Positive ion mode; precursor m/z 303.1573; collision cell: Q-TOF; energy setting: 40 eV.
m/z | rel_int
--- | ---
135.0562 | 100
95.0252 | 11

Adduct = [M+H]+
Neutral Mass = 302.1491
Formula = C14H18N6O2
Fragments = 135.0562 C7H7N2O+; 95.0252 C4H3N2O+
Rdbe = 9
Groups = amide, piperidine, pyrazole
Name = 5-[1-(1-cyclopropyl-1H-pyrazole-4-carbonyl)piperidin-4-yl]-2,3-dihydro-1H-1,2,4-triazol-3-one
Smiles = c1(C2CCN(C(=O)c3cnn(C4CC4)c3)CC2)nc(=O)[nH][nH]1
